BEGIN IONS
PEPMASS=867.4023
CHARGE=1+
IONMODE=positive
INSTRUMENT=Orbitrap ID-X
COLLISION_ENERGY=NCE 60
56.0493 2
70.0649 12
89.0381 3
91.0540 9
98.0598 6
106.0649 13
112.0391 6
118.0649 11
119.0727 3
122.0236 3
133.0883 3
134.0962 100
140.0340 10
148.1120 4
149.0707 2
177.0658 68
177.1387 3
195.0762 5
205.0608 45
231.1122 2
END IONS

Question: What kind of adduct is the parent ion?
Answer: [M+H]+
Question: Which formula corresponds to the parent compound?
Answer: C45H54N8O10
Question: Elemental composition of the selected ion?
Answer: C45H55N8O10+
Question: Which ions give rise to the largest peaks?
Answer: 134.0962 C9H12N+, 118.0649 C8H8N+, 70.0649 C4H8N+
Question: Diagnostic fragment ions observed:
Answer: 91.0540 = benzyl/tropylium, 70.0649 = pyrrolinium (proline/pyrrolidine immonium)
Question: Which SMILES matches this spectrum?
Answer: c1(C(=O)NC2C(=O)NC(CC)C(=O)N3CCCC3C(=O)N(C)C(Cc3ccc(N(C)C)cc3)C(=O)N3CCC(=O)CC3C(=O)NC(c3ccccc3)C(=O)OC2C)ncccc1O
Question: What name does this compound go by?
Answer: Pristinamycin IA
